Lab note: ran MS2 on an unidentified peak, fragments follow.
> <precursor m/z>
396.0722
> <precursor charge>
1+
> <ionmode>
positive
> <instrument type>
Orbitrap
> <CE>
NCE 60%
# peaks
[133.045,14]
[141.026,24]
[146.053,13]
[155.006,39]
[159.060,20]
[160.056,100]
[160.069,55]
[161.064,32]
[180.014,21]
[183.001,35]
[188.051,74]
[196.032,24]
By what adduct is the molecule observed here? [M+H]+. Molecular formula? C18H13ClF3N3O2. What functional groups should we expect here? ester; methoxy; benzene ring; pyridine; aryl fluoride; aryl chloride. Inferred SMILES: COC(=O)C1=C(C)NC(c2ncc(F)cc2F)=NC1c1ccc(F)cc1Cl. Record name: Bay 41-4109 racemate.
